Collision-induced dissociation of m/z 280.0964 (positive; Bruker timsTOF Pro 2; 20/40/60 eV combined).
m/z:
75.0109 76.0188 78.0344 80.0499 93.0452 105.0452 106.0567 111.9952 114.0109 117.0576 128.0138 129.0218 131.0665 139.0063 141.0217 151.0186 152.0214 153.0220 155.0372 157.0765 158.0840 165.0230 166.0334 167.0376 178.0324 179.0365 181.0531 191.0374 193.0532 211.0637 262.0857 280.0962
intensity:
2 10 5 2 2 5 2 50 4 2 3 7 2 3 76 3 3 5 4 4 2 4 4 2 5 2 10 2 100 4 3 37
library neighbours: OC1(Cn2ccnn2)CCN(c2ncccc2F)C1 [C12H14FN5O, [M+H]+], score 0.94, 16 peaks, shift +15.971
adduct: [M+H]+
neutral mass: 279.0887
candidate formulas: C9H17N3O5S (+0.8 ppm), C12H14ClN5O (+1.6 ppm), C9H15ClFN5O2 (-2.5 ppm); 32 CHNOPSFCl formulas within 10 ppm
formula: C12H14ClN5O
precursor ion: C12H15ClN5O+
smiles: OC1(Cn2ccnn2)CCN(c2ncccc2Cl)C1
